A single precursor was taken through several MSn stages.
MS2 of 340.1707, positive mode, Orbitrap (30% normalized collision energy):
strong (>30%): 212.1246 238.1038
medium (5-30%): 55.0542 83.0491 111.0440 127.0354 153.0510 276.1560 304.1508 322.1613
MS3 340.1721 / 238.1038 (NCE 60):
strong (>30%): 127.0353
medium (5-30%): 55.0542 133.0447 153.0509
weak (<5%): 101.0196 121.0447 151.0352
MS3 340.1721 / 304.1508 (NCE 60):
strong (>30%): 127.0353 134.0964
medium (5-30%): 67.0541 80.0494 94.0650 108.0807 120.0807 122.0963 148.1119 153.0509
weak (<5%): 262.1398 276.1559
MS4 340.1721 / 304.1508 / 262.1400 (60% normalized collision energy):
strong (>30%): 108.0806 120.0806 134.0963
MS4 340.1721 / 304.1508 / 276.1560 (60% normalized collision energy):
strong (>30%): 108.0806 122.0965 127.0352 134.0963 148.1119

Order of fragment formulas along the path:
C18H24F2NO3+, minus C5H10O2 gives C13H14F2NO+
C18H24F2NO3+, minus H4O2 gives C18H20F2NO+, minus C2H2O gives C16H18F2N+
C18H24F2NO3+, minus H4O2 gives C18H20F2NO+, minus CO gives C17H20F2N+
ADDUCT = [M+H]+
FORMULA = C18H23F2NO3
SMILES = O=C(C(O)C1(O)CCC1)N1CCC(Cc2cc(F)ccc2F)CC1
NAME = 1-{4-[(2,5-difluorophenyl)methyl]piperidin-1-yl}-2-hydroxy-2-(1-hydroxycyclobutyl)ethan-1-one
